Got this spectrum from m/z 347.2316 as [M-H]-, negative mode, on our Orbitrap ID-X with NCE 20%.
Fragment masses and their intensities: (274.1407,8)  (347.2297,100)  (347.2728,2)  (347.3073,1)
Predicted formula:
C16H28N8O
In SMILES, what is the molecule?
CCN(CC)C(=O)CN(C#N)c1nc(NC(C)C)nc(NC(C)C)n1
